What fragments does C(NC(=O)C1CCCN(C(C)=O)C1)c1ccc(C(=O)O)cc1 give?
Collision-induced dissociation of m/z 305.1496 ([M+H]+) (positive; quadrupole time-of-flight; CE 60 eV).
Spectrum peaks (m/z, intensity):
{"mz_array": [69.035, 69.072, 77.040, 82.067, 84.082, 104.049, 105.059, 107.050, 112.077, 126.092, 134.061, 135.045],
 "intensity_array": [0.05, 0.05, 0.10, 0.05, 1.00, 0.03, 0.28, 0.49, 0.62, 0.09, 0.03, 0.03],
 "assignment": ["C4H5O+", "C5H9+", "C6H5+", "C5H8N+", "C5H10N+", "C7H6N+", "C7H7N+", "C7H7O+", "C6H10NO+", "C7H12NO+", "C8H8NO+", "C8H7O2+"]}
